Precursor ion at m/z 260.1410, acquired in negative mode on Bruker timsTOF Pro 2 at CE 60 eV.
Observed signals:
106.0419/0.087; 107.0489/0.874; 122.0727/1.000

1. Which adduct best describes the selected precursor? [M-H]-
2. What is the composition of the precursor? C14H18N3O2-
3. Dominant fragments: 122.0727 C6H8N3-; 107.0489 C7H7O-; 106.0419 C5H4N3-
4. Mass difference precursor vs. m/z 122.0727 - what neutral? C8H10O2
5. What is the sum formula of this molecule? C14H19N3O2
6. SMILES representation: CCc1cc(N2CC(C(=O)O)C(C3CC3)C2)ncn1
